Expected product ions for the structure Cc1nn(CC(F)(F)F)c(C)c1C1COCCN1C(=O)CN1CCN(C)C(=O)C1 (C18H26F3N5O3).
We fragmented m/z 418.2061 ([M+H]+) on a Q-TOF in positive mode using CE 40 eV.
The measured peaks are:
99.092 66 C5H11N2+
113.071 8 C5H9N2O+
127.087 100 C6H11N2O+
170.129 28 C8H16N3O+
191.079 5 C8H10F3N2+
198.124 7 C9H16N3O2+
221.090 18 C9H12F3N2O+
CCS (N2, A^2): 189.9
